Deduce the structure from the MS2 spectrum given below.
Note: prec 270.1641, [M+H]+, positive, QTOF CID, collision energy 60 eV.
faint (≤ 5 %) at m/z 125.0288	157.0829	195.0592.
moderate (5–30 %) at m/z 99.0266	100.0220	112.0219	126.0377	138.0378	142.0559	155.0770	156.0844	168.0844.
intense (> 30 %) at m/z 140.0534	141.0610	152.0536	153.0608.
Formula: C13H23N3OS
Smiles: CC(C)NC(=O)NCCc1nc(C(C)(C)C)cs1
